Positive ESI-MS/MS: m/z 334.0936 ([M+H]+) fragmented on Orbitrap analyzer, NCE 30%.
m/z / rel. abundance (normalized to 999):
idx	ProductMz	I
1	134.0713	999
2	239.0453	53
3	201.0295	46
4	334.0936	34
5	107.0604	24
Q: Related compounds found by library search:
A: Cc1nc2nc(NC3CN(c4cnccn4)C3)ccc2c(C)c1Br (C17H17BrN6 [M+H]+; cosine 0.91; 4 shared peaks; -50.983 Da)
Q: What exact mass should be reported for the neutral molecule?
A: 333.0860
Q: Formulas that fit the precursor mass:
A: C17H11N5O3 (+0.4 ppm), C15H13F2N5S (+1.1 ppm), C8H21FN5O2PS2 (+1.5 ppm), C8H20ClN5O5S (-3.1 ppm), C8H17ClFN5O6 (+3.6 ppm); 34 CHNOPSFCl formulas within 5 ppm
Q: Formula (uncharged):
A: C15H13F2N5S
Q: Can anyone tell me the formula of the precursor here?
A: C15H14F2N5S+
Q: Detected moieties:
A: benzene ring, thiazole, aryl fluoride
Q: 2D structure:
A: CN(c1nc2c(F)cc(F)cc2s1)C1CN(c2cnccn2)C1
